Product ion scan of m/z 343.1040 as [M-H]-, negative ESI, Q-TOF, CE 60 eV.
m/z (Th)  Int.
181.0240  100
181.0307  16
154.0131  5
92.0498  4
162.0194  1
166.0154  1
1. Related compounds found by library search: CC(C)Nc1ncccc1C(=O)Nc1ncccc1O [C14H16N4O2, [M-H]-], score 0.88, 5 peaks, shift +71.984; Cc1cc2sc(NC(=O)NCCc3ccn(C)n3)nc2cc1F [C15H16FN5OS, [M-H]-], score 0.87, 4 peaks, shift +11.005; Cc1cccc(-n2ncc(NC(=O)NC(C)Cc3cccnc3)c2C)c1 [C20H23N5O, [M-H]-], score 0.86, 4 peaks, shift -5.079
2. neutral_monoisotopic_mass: 344.1107
3. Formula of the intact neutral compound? C17H17FN4OS
4. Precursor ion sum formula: C17H16FN4OS-
5. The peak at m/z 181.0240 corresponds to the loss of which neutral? C9H10N2O
6. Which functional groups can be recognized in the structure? urea, benzene ring, pyridine, thiazole, aryl fluoride
7. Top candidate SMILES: Cc1c(F)ccc2sc(NC(=O)N(C)CCc3ccccn3)nc12
